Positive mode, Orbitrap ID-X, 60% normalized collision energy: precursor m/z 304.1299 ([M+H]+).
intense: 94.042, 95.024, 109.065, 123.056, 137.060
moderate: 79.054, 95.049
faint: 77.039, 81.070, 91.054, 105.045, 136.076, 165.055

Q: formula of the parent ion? C15H18N3O4+. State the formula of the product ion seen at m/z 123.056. C6H7N2O+. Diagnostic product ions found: 91.054 = benzyl/tropylium. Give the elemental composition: C15H17N3O4. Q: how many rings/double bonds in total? 9. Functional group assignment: carboxylic acid; amide; methoxy; benzene ring; pyrazole. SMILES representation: CCn1cc(C(=O)NC(C(=O)O)c2ccc(OC)cc2)cn1.
